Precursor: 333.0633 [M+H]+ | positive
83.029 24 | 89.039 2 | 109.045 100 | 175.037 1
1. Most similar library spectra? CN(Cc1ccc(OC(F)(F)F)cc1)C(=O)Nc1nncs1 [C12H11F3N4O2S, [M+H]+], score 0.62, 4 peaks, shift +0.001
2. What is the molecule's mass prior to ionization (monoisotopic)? 332.0555
3. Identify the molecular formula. C12H11F3N4O2S
4. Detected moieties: urea, benzene ring, trifluoromethyl
5. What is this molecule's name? 1-methyl-3-(1,3,4-thiadiazol-2-yl)-1-{[2-(trifluoromethoxy)phenyl]methyl}urea
6. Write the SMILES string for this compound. CN(Cc1ccccc1OC(F)(F)F)C(=O)Nc1nncs1
7. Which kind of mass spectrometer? Bruker timsTOF Pro 2
8. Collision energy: 60 eV
9. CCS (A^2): 161.2
